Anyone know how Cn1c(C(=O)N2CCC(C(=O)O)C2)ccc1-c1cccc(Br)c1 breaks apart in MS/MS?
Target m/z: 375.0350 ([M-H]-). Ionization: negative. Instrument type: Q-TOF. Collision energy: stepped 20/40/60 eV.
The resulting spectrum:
- above 30% of base peak: 78.919 [Br-] 233.992 [C11H9BrN-] 331.045 [C16H16BrN2O-] 375.034 [C17H16BrN2O3-]
